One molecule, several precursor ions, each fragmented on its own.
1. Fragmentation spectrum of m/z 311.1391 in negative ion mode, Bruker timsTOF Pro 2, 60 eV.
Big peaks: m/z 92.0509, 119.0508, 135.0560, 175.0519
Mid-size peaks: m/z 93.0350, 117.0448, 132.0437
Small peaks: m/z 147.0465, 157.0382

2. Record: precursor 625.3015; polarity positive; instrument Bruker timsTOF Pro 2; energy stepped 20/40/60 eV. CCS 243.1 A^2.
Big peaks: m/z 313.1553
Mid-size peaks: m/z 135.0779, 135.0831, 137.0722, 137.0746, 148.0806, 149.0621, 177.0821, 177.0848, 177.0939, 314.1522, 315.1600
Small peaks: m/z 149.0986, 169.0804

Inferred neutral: 312.1464 from 311.1391 as [M-H]-; 312.1471 from 625.3015 as [2M+H]+
Question: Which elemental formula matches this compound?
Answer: C18H20N2O3
Question: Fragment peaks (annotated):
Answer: from the [M-H]- precursor, 175.0519 C9H7N2O2-, 135.0560 C7H7N2O-, 132.0437 C8H6NO-, 119.0508 C8H7O-, 92.0509 C6H6N-
Question: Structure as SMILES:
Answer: CCOc1ccccc1CCC(=O)Nc1cccc(C(N)=O)c1
